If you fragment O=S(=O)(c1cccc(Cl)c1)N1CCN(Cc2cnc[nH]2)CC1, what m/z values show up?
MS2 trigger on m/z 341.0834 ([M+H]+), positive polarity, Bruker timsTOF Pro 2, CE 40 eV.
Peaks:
big peaks (30-100%): 271.0830 85.0760 81.0446
mid-size peaks (5-30%): 261.0467 228.0403 112.0764 96.0813 86.0837
small peaks (0-5%): 94.0649 84.0802
CCS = 178.8
